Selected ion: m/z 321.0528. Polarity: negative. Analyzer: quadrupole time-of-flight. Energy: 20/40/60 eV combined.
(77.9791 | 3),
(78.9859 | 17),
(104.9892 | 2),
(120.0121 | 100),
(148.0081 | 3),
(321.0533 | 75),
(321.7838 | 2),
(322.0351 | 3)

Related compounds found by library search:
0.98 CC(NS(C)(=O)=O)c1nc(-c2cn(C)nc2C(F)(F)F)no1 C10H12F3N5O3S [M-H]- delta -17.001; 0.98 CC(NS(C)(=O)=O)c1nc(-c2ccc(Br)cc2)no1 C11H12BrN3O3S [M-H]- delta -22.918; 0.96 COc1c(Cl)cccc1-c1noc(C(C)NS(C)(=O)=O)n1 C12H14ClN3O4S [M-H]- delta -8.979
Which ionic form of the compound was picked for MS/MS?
[M-H]-
What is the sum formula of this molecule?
C12H13F3N2O3S
Molecular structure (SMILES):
CS(=O)(=O)NC1CCN(c2ccc(C(F)(F)F)cc2)C1=O
Proper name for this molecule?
N-{2-oxo-1-[4-(trifluoromethyl)phenyl]pyrrolidin-3-yl}methanesulfonamide
